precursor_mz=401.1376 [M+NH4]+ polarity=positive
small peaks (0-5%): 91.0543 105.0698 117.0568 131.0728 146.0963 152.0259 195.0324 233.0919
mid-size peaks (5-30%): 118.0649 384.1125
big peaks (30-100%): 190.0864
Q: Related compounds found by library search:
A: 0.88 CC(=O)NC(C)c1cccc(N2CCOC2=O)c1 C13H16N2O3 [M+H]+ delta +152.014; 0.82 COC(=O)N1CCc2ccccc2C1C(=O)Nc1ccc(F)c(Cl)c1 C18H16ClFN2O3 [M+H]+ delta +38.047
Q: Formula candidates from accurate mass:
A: C20H18ClN3O3 (+0.3 ppm), C9H23ClFN5O6S (-1.0 ppm), C14H21F3N3O2PS (-1.7 ppm), C15H21ClF3N3OS (-2.1 ppm); 66 CHNOPSFCl formulas within 5 ppm
Q: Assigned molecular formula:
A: C20H18ClN3O3
Q: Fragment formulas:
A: 384.1125 C20H19ClN3O3+; 190.0864 C11H12NO2+; 152.0259 C8H7ClN+; 131.0728 C9H9N+; 118.0649 C8H8N+
Q: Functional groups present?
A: amide, carbamate, benzene ring, indole, aryl chloride
Q: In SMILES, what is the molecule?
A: CC(NC(=O)c1cc2cc(Cl)ccc2[nH]1)c1cccc(N2CCOC2=O)c1
Q: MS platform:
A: Orbitrap ID-X
Q: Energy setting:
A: NCE 15/20/60 merged
